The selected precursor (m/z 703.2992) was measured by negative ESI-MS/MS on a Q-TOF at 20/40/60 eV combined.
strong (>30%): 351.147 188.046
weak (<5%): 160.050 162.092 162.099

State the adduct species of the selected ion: [2M-H]-. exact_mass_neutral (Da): 352.1535. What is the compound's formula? C19H20N4O3. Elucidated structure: c1(=O)c(CC(=O)N2CCC(C)c3cccc(O)c32)c(C)[nH]c2ccnn12.
